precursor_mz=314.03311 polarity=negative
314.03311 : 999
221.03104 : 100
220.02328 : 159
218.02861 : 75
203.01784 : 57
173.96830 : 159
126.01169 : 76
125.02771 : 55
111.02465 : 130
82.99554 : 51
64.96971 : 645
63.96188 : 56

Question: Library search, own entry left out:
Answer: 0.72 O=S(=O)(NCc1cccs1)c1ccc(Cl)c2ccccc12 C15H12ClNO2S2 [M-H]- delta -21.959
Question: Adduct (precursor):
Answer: [M-H]-
Question: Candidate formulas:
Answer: C13H14FNO3S2 (+1.5 ppm), C10H19Cl2N3S2 (+2.0 ppm), C9H15Cl2F4NO2 (-3.8 ppm), C8H10ClN9OS (-4.3 ppm); 36 CHNOPSFCl formulas within 5 ppm
Question: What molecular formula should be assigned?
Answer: C13H14FNO3S2
Question: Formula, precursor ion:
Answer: C13H13FNO3S2-
Question: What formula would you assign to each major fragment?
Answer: 203.01784 C8H8FO3S-, 173.96830 C5H4NO2S2-, 111.02465 C6H4FO-, 82.99554 C4H3S-, 64.96971 HO2S-, 63.96188 O2S-
Question: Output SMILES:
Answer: CCOc1ccc(S(=O)(=O)NCc2ccsc2)cc1F
Question: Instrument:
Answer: Orbitrap ID-X
Question: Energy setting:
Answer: merged NCE 20/45/60
